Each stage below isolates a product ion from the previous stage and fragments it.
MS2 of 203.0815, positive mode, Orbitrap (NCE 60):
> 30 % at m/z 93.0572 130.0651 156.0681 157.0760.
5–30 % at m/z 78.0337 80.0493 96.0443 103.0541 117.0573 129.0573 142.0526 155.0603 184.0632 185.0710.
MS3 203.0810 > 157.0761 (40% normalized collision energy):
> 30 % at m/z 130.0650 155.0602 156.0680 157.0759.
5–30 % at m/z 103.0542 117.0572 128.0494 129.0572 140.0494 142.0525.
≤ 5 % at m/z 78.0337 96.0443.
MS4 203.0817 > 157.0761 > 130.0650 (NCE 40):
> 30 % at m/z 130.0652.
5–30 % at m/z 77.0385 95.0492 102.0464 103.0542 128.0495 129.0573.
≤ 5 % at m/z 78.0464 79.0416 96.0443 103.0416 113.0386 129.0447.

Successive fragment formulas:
C11H11N2O2+ -(CH2O2)-> C10H9N2+ -(CHN)-> C9H8N+
- Fragmented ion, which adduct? [M+H]+
- Molecular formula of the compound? C11H10N2O2
- Any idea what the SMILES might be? O=C(O)c1cccn1Cc1ccncc1
